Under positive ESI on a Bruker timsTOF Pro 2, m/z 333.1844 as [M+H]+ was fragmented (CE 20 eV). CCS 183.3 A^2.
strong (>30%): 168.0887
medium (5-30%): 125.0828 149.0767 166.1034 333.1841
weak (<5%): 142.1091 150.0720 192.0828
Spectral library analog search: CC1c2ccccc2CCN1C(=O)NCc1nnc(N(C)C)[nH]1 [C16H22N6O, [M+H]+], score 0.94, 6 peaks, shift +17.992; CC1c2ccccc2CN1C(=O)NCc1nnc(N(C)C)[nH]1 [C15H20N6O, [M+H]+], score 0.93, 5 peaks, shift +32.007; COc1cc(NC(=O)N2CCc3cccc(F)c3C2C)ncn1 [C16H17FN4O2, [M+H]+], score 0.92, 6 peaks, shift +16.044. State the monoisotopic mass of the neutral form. 332.1761. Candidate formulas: C18H25ClN4 (+1.1 ppm), C16H21FN6O (+3.1 ppm), C21H23F3 (+5.8 ppm), C13H27F3N2O2S (+7.8 ppm); 33 CHNOPSFCl formulas within 10 ppm. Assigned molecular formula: C16H21FN6O. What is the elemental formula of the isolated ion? C16H22FN6O+. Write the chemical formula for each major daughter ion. 168.0887 C6H10N5O+, 166.1034 C10H13FN+, 149.0767 C10H10F+. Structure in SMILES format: CC1c2ccc(F)cc2CCN1C(=O)NCc1nnc(N(C)C)[nH]1.
